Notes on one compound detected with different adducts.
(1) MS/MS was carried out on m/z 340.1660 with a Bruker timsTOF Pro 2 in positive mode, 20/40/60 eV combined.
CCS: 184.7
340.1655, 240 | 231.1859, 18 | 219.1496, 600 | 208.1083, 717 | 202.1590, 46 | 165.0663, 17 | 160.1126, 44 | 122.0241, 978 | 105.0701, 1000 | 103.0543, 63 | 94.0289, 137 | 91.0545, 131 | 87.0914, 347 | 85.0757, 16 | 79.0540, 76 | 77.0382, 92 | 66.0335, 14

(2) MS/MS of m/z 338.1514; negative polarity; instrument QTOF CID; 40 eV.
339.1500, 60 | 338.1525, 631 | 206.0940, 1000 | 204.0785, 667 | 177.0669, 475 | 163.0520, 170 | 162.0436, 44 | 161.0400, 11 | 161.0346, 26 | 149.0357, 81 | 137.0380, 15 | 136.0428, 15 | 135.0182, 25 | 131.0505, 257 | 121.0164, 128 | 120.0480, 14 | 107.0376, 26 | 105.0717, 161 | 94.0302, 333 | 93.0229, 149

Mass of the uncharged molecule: 339.1587 from 340.1660 as [M+H]+, 339.1587 from 338.1514 as [M-H]-.
Assigned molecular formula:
C19H21N3O3
What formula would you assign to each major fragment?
from the [M-H]- precursor, 206.0940 C10H12N3O2-, 204.0785 C10H10N3O2-, 177.0669 C9H9N2O2-, 131.0505 C9H7O-, 94.0302 C5H4NO-
Structure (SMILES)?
Cc1ccccc1CC(=O)N1CCN(C(=O)c2ccc(=O)[nH]c2)CC1
